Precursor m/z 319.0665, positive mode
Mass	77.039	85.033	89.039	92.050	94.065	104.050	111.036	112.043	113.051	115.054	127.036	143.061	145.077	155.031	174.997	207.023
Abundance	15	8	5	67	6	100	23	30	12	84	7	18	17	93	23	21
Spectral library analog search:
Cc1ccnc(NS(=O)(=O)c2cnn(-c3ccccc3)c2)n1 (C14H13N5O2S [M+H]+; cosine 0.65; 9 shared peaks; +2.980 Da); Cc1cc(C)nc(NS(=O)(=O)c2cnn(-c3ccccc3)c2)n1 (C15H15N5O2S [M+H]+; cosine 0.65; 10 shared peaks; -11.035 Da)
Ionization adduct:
[M+H]+
Elemental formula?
C14H11FN4O2S
Which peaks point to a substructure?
77.039 = phenyl
Proposed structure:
O=S(=O)(Nc1ccncc1F)c1cnn(-c2ccccc2)c1
Assigned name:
N-(3-fluoropyridin-4-yl)-1-phenyl-1H-pyrazole-4-sulfonamide
MS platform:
Bruker timsTOF Pro 2
Energy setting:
40 eV
CCS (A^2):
177.5
